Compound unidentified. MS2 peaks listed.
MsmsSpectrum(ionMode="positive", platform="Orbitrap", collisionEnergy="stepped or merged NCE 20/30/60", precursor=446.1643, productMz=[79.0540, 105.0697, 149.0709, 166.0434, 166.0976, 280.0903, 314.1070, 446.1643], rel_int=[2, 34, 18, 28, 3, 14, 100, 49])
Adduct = [M+H]+
Neutral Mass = 445.1572
Precursor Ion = C24H24N5O2S+
Fragments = 314.1070 C15H16N5OS+, 166.0434 C7H8N3S+, 105.0697 C8H9+
Formula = C24H23N5O2S
Rdbe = 16
Groups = amide, benzene ring, thiophene, pyrazole, pyrimidine
Smiles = c1csc(-c2cc(NC(=O)Cc3cccc(C)c3)n(-c3nc(=O)c4c([nH]3)CCCC4)n2)c1
